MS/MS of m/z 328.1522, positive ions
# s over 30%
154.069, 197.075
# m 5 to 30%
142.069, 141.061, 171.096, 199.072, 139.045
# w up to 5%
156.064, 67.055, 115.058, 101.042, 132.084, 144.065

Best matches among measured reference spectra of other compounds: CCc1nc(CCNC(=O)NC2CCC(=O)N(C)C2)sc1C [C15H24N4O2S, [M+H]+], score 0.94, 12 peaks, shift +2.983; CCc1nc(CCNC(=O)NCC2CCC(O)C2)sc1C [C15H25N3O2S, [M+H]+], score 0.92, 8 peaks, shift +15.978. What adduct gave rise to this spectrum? [M+H]+. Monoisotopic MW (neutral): 327.1439. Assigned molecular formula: C15H25N3OS2. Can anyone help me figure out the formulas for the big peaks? 197.075 C9H13N2OS+; 171.096 C8H15N2S+; 154.069 C8H12NS+; 142.069 C7H12NS+; 141.061 C7H11NS+; 139.045 C7H9NS+; 115.058 C6H11S+; 67.055 C5H7+. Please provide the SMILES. CCc1nc(CCNC(=O)NC2CCC(SC)C2)sc1C. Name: 3-[2-(4-ethyl-5-methyl-1,3-thiazol-2-yl)ethyl]-1-[3-(methylsulfanyl)cyclopentyl]urea. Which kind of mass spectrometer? Bruker timsTOF Pro 2. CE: 40 eV. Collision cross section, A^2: 181.5.
